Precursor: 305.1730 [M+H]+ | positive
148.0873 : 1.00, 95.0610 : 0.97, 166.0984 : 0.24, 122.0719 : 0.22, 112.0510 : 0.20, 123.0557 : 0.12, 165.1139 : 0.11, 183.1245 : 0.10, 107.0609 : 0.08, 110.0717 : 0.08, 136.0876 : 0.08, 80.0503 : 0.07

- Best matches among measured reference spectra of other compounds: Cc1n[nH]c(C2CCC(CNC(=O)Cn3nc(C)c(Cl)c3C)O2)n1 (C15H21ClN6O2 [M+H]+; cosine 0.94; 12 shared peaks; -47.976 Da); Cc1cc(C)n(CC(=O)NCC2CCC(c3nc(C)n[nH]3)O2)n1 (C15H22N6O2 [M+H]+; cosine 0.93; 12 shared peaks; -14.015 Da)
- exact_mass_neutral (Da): 304.1648
- Possible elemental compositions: C19H25FS (-1.2 ppm), C12H25N4O3P (-2.3 ppm), C14H20N6O2 (+3.1 ppm); 23 CHNOPSFCl formulas within 10 ppm
- Composition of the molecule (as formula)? C14H20N6O2
- Neutral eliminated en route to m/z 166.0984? C6H9N3O
- Substructure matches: amide; pyrazole
- What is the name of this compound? N-{[(2R,5S)-5-(3-methyl-1H-1,2,4-triazol-5-yl)oxolan-2-yl]methyl}-2-(5-methyl-1H-pyrazol-1-yl)acetamide
- Output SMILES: Cc1n[nH]c(C2CCC(CNC(=O)Cn3nccc3C)O2)n1
- MS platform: Bruker timsTOF Pro 2
- Which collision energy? 40 eV
- CCS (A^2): 173.4
